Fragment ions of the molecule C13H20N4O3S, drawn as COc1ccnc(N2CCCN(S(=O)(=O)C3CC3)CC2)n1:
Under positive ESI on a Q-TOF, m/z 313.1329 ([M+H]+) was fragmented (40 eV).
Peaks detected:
s, >30% at m/z 152.082 126.067 313.133 166.098 139.074 140.082 138.066 165.087.
CCS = 162.5
